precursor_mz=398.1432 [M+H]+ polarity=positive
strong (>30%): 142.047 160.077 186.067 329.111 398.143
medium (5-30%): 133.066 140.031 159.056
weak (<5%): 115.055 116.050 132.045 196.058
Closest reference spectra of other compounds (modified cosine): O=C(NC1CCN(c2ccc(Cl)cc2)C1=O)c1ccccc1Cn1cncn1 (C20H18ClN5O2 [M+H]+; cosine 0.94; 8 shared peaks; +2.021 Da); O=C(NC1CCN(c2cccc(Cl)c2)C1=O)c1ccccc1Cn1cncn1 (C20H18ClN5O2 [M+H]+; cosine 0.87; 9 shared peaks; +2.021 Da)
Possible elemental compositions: C23H19N5S (-0.5 ppm), C20H17F2N5O2 (+2.2 ppm), C25H20ClN3 (+3.4 ppm), C17H30Cl2NO3P (+4.8 ppm), C22H20FNO5 (+8.5 ppm); 131 CHNOPSFCl formulas within 10 ppm
Composition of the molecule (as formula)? C20H17F2N5O2
Functional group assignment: amide; lactam; benzene ring; aryl fluoride
Which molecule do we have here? N-[1-(2,6-difluorophenyl)-2-oxopyrrolidin-3-yl]-2-[(1H-1,2,4-triazol-1-yl)methyl]benzamide
Proposed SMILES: O=C(NC1CCN(c2c(F)cccc2F)C1=O)c1ccccc1Cn1cncn1
Instrument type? Bruker timsTOF Pro 2
Energy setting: stepped 20/40/60 eV
CCS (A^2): 185.8
